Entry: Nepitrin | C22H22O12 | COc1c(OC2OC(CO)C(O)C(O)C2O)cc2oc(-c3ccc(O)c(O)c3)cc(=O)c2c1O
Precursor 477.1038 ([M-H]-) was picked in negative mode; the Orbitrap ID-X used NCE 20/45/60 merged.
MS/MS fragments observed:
HIGH, over 30%: [299.0192, 300.0270, 315.0502, 477.1031]
MID, 5 to 30%: [271.0244, 301.0349, 313.0350, 314.0425]
